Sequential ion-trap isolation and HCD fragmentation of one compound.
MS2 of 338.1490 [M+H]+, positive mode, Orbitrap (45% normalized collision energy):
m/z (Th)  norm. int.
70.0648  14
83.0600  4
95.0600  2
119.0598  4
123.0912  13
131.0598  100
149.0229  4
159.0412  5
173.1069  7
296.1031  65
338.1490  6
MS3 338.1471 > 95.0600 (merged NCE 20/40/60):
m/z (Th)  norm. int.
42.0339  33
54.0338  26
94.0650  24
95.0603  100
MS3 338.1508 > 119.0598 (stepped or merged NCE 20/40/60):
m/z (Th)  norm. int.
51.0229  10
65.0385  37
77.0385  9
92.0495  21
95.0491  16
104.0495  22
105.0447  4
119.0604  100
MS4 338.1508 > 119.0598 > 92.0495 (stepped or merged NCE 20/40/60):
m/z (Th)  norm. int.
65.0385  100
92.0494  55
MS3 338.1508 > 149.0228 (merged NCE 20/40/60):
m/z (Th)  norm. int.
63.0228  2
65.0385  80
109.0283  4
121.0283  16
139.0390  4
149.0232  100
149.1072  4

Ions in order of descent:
C19H20N3O3+ -(C12H13NO3)-> C7H7N2+ -(CHN)-> C6H6N+
C19H20N3O3+ -(C11H15N3)-> C8H5O3+
Q: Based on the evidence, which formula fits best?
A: C19H19N3O3
Q: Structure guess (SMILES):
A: CC(C)n1cnc2cc(CNC(=O)c3ccc4c(c3)OCO4)ccc21
Q: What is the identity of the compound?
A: N-{[1-(PROPAN-2-YL)-1H-1,3-BENZODIAZOL-5-YL]METHYL}-2H-1,3-BENZODIOXOLE-5-CARBOXAMIDE
